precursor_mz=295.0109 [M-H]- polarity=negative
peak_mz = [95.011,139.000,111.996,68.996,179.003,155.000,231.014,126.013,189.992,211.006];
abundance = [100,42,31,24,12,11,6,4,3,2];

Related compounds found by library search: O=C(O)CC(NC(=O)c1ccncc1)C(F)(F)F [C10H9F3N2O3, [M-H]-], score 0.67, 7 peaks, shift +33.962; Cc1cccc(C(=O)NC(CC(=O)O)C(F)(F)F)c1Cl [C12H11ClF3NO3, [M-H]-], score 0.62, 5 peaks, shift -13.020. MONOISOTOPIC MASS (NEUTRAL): 296.0176. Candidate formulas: C11H6F2N4O2S (+0.8 ppm), C10H8ClF3N2O3 (+2.1 ppm), C11H9FN4OS2 (-6.8 ppm), C11H15ClFO2PS (-7.2 ppm); 66 CHNOPSFCl formulas within 10 ppm. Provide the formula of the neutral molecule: C10H8ClF3N2O3. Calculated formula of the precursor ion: C10H7ClF3N2O3-. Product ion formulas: 231.014 C9H6ClF2N2O-; 155.000 C6H4ClN2O-; 111.996 C5H3ClN-; 95.011 C3H2F3-; 68.996 CF3-. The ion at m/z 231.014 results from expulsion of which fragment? CHFO2. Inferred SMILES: O=C(O)CC(NC(=O)c1ccncc1Cl)C(F)(F)F. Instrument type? Bruker timsTOF Pro 2. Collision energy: 40 eV.
